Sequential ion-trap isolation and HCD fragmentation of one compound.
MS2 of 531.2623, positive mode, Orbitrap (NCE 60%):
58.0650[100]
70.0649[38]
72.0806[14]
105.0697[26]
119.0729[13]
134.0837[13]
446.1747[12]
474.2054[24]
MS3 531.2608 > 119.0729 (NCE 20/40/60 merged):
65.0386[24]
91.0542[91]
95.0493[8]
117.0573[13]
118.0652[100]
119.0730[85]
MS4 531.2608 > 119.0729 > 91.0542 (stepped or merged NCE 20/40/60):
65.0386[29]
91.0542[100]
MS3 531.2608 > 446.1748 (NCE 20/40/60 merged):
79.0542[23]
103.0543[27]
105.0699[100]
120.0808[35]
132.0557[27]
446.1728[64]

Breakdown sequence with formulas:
C31H31N8O+ -(C23H22N7O)-> C8H9N+ -(CH2N)-> C7H7+
C31H31N8O+ -(C5H11N)-> C26H20N7O+
Fragmented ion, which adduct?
[M+H]+
From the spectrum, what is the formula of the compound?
C31H30N8O
Canonical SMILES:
Cc1cccc(C)c1-n1c(=O)c2cnc(Nc3ccc(N4CCN(C)CC4)cc3)nc2n2c3ccccc3nc12
Name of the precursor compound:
Lck Inhibitor
